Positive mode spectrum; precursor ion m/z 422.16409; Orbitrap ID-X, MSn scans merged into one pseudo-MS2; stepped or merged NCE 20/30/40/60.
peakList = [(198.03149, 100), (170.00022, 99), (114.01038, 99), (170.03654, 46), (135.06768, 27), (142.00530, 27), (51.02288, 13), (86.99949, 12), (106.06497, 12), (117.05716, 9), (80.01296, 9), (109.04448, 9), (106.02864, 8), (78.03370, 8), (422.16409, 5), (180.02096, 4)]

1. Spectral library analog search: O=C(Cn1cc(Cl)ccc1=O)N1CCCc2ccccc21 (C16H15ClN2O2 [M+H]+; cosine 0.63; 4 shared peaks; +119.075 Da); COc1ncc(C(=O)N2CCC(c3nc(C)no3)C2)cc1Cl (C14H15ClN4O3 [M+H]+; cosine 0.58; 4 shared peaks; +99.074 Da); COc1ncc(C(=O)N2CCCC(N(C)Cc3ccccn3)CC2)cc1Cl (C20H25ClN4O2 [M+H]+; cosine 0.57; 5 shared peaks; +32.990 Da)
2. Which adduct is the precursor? [M+H]+
3. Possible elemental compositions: C21H25ClFN3O3 (-0.1 ppm), C16H28ClF4N3OS (-2.3 ppm), C24H24ClN3O2 (+2.6 ppm); 79 CHNOPSFCl formulas within 5 ppm
4. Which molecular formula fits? C21H25ClFN3O3
5. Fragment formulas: 198.03149 C9H9ClNO2+; 170.03654 C8H9ClNO+; 170.00022 C7H5ClNO2+; 142.00530 C6H5ClNO+; 117.05716 C8H7N+; 114.01038 C5H5ClN+; 106.06497 C7H8N+; 51.02288 C4H3+
6. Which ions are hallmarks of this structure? 109.04448 = fluorobenzyl
7. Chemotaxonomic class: Benzenoids > Phenol ethers > Aminophenyl ethers
8. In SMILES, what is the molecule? CCOc1cc(N)c(Cl)cc1C(=O)NCC1CN(Cc2ccc(F)cc2)CCO1
9. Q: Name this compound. Mosapride
